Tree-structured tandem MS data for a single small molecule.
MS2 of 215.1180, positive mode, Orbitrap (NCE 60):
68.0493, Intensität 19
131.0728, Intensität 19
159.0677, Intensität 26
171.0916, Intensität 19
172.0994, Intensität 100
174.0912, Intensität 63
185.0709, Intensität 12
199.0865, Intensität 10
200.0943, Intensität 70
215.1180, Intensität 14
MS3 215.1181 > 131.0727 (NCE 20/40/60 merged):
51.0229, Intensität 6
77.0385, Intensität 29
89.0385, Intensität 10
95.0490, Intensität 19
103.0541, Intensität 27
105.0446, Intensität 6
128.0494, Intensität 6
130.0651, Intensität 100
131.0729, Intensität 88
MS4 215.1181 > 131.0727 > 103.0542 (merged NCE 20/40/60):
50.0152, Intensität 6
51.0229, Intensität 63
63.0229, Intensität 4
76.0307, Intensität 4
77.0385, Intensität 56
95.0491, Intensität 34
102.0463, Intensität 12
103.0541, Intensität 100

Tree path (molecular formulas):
C13H15N2O+ -(C4H6NO)-> C9H9N+ -(CH2N)-> C8H7+
ADDUCT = [M+H]+
FORMULA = C13H14N2O
SMILES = COc1ccc2c3c([nH]c2c1)C(C)=NCC3
NAME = harmaline
MAIN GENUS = Peganum
